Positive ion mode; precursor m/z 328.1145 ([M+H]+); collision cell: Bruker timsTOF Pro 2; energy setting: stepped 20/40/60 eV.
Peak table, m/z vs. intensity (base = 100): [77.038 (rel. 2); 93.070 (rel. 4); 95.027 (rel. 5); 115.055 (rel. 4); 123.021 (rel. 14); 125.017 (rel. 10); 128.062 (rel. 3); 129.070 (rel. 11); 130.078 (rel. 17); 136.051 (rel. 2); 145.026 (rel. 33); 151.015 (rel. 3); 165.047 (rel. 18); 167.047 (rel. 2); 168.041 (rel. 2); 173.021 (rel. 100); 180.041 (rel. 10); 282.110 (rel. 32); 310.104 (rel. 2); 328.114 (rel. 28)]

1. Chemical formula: C16H16F3NO3
2. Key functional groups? carboxylic acid, amide, benzene ring, pyrrolidine, aryl fluoride
3. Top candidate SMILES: O=C(c1ccc(C(F)F)cc1F)N1CCC2(C(=O)O)CCCC12
